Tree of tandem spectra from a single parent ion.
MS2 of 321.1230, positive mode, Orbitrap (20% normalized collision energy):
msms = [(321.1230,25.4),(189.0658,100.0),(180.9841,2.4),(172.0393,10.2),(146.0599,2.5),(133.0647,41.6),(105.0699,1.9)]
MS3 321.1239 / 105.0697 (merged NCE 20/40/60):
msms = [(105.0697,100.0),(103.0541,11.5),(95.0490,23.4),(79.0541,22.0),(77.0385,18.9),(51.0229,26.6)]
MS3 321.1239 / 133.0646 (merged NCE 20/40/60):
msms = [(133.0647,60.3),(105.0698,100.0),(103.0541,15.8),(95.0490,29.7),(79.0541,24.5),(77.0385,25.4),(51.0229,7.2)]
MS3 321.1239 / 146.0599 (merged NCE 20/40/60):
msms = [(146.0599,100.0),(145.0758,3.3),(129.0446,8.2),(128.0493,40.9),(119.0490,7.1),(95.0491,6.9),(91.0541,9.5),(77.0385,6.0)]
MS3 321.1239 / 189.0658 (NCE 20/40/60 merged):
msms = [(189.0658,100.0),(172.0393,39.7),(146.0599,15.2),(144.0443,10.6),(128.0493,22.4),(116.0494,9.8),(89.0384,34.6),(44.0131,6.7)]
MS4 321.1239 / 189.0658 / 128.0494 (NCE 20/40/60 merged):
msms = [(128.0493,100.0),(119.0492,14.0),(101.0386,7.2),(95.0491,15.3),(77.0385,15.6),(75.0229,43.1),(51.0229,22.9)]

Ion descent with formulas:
C19H17N2O3+, minus C11H8N2O3 gives C8H9+
C19H17N2O3+, minus C10H8N2O2 gives C9H9O+
C19H17N2O3+, minus C10H9NO2 gives C9H8NO+
C19H17N2O3+, minus C9H8O gives C10H9N2O2+, minus CH3NO2 gives C9H6N+
By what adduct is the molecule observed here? [M+H]+
Formula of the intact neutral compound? C19H16N2O3
Inferred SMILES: CC1Oc2ccccc2C1NC(=O)c1c[nH]c(=O)c2ccccc12
